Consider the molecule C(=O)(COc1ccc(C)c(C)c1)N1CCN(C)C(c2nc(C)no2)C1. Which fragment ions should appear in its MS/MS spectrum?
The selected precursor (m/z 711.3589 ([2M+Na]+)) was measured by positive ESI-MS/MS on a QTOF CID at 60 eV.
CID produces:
minor (up to 5%): 144.0545 [C8H6N3+]. moderate (5 to 30%): 177.0555,261.1605 [C15H21N2O2+],367.1747 [C18H24N4NaO3+]. major (over 30%): 283.1420 [C15H20N2NaO2+].
Collision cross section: 261.6
